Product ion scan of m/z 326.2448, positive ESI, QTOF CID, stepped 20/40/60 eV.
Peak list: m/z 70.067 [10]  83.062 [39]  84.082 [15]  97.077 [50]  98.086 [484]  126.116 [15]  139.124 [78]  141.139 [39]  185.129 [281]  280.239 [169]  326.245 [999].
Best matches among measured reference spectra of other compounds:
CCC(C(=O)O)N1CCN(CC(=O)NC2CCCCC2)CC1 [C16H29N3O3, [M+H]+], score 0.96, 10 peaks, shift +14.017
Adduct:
[M+H]+
If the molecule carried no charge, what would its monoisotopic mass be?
325.2365
Which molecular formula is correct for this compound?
C17H31N3O3
Which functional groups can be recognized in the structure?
carboxylic acid; amide; tertiary amine; piperazine
Structure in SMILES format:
C(C)C(C(=O)O)N1CCN(CC(=O)NC2CCCC(C)C2)CC1
